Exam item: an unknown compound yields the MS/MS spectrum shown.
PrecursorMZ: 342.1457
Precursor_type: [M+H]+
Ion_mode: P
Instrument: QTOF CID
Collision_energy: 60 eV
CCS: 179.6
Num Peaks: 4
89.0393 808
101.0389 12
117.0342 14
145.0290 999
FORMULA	C18H19N3O4
GROUPS	amide; alcohol; benzene ring; piperidine; furan
SMILES	Cc1noc(CC2(O)CCCN(C(=O)c3cc4ccccc4o3)C2)n1
NAME	1-(1-benzofuran-2-carbonyl)-3-[(3-methyl-1,2,4-oxadiazol-5-yl)methyl]piperidin-3-ol
